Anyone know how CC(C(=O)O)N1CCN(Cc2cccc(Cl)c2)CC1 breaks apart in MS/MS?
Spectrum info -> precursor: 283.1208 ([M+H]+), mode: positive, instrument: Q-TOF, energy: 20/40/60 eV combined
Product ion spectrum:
mass/charge	Int.	ion
70.0653	27	C4H8N+
72.0812	43	C4H10N+
83.0606	60	C4H7N2+
84.0685	145	C4H8N2+
84.0813	77	C5H10N+
89.0391	182	C7H5+
97.0765	31	C5H9N2+
99.0003	87
112.0995	26	C6H12N2+
113.1080	221	C6H13N2+
116.0708	26	C5H10NO2+
125.0161	999	C7H6Cl+
157.0977	36	C7H13N2O2+
168.0582	30	C9H11ClN+
180.0583	28	C10H11ClN+
211.1011	30	C11H16ClN2+
237.1153	284	C13H18ClN2+
283.1210	888	C14H20ClN2O2+
